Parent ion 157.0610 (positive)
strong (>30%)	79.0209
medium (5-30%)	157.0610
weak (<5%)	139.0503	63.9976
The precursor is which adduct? [M+H]+. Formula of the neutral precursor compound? C6H8N2O3. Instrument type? Orbitrap ID-X. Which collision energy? NCE 15.
